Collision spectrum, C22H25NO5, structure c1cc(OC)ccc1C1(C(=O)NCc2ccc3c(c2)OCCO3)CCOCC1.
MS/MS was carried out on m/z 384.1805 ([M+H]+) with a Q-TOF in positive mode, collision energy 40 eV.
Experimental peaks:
• [149.061,100] <C9H9O2+>
• [121.066,6] <C8H9O+>
• [191.108,6] <C12H15O2+>
• [123.045,3] <C7H7O2+>
• [161.097,3] <C11H13O+>
• [147.081,3] <C10H11O+>
• [133.065,3] <C9H9O+>
• [163.076,2] <C10H11O2+>
• [77.040,2] <C6H5+>
